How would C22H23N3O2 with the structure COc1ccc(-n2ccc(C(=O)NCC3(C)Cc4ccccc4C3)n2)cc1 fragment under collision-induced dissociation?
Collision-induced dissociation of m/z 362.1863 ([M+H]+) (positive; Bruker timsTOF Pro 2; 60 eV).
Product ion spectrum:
over 30% at m/z 130.053 [C8H6N2+]; 142.053 [C9H6N2+]; 158.048 [C9H6N2O+]; 201.066 [C11H9N2O2+].
5 to 30% at m/z 91.055 [C7H7+]; 115.055 [C9H7+]; 117.068 [C9H9+]; 118.066; 129.045 [C8H5N2+]; 141.045 [C9H5N2+]; 146.060; 157.040 [C9H5N2O+].
CCS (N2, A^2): 191.5
